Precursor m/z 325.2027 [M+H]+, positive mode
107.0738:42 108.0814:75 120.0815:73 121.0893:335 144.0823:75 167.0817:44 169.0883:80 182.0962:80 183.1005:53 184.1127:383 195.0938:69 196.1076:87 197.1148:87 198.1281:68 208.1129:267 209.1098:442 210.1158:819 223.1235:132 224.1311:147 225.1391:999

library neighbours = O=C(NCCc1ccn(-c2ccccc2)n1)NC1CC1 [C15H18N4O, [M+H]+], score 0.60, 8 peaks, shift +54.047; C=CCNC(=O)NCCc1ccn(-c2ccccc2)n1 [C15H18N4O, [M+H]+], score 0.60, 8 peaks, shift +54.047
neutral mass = 324.1950
candidate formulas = C19H24N4O (+1.3 ppm), C11H28N6O3S (+3.3 ppm), C18H28O5 (+5.4 ppm), C13H26F2N4O3 (-5.8 ppm); 24 CHNOPSFCl formulas within 10 ppm
formula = C19H24N4O
precursor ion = C19H25N4O+
fragments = 225.1391 C15H17N2+, 210.1158 C14H14N2+, 209.1098 C14H13N2+
smiles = c1(C)cc(CNc2cccc(CN3CCNC(=O)C3)c2)cc(C)n1
name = 4-[(3-{[(2,6-dimethylpyridin-4-yl)methyl]amino}phenyl)methyl]piperazin-2-one
instrument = Bruker timsTOF Pro 2
collision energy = 40 eV
ccs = 170.2
